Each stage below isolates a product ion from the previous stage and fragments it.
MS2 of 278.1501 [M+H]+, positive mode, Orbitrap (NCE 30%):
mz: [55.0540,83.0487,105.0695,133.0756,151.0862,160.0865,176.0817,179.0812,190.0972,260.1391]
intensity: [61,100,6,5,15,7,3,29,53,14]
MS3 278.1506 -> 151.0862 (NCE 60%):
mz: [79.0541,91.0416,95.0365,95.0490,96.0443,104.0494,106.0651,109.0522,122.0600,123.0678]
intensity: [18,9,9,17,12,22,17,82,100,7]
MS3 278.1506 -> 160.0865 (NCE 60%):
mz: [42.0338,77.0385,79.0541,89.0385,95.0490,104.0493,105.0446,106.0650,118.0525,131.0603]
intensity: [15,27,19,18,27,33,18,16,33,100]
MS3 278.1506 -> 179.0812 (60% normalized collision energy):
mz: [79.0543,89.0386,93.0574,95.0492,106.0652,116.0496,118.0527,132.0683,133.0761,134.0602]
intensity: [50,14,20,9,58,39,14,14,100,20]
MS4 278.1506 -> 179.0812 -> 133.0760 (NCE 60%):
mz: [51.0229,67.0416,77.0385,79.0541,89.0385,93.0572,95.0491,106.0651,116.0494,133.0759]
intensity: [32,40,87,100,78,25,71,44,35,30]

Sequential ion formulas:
C14H20N3O3+ -(C5H10O3)-> C9H10N3+
C14H20N3O3+ -(C5H9NO)-> C9H11N2O2+ -(CH2O2)-> C8H9N2+
- Which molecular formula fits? C14H19N3O3
- Putative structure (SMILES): CCC(CNC(=O)c1ccc2c(n1)CNCC2)C(=O)O
